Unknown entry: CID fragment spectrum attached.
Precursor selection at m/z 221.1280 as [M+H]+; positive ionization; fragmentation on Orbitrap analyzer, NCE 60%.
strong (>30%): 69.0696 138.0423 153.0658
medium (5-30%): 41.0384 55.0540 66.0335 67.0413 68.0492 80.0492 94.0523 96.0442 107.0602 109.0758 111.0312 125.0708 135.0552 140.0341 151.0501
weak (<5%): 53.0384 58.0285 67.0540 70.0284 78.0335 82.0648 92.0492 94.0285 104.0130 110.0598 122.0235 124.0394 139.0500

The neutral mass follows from [M+H]+ as 221.1280 - 1.0073 = 220.1207 Da.
Entry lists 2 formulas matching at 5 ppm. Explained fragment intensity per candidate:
C7H17ClN6 +1.8 ppm, 23%
C12H16N2O2 -2.1 ppm, 97%
Peak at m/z 125.0708: consistent with C6H9N2O+ from C12H16N2O2, impossible for C7H17ClN6.
Record: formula C12H16N2O2; mass accuracy -2.1 ppm; RDBE 6; chosen by fragment support.
Working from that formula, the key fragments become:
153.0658 C7H9N2O2+, loss of C5H8
151.0501 C7H7N2O2+, loss of C5H10
138.0423 C6H6N2O2+, loss of C6H11
80.0492 C5H6N+, loss of C7H11NO2
69.0696 C5H9+, loss of C7H8N2O2
Fragment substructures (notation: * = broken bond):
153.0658 *N(C)c1cc(C(=O)O)ccn1
151.0501 *N(C)c1cc(C(=O)O)ccn1
138.0423 *N(*)c1cc(C(=O)O)ccn1
69.0696 *C1CCCC1
The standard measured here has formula C12H16N2O2 and structure CN(c1cc(C(=O)O)ccn1)C1CCCC1.
